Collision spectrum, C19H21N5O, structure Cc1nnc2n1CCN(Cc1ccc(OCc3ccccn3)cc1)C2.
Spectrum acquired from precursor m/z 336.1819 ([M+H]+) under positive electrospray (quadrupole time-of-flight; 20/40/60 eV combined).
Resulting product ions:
strong (>30%): 336.1824 [C19H22N5O+] 92.0498 [C6H6N+]
medium (5-30%): 111.0794 198.0920 [C13H12NO+] 138.0902 110.0714 [C5H8N3+] 137.0825 [C6H9N4+]
weak (<5%): 244.1320 [C13H16N4O+]
